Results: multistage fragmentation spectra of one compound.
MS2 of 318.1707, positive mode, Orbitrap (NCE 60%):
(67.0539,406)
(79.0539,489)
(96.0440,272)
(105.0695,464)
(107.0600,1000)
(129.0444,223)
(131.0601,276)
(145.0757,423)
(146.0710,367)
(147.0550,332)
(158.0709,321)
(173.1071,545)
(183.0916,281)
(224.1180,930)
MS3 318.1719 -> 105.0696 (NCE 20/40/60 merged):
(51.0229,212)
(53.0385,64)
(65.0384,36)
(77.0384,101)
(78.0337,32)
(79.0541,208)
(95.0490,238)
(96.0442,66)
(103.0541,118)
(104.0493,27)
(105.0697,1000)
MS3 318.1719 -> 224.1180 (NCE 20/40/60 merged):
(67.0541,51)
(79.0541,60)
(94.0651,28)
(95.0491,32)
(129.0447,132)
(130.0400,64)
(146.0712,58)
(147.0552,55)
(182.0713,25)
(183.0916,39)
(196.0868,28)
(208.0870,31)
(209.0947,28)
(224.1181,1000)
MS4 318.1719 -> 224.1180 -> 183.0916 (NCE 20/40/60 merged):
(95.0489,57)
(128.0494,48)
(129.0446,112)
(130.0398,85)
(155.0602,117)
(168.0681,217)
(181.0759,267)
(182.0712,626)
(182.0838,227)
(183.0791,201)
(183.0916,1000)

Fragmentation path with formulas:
C19H20N5+ -(C5H6N2)-> C14H14N3+ -(C2H3N)-> C12H11N2+
1. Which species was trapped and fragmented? [M+H]+
2. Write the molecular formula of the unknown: C19H19N5
3. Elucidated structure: c1ccc(N2CC3CCN(c4cnc5ccccc5n4)C3C2)nc1
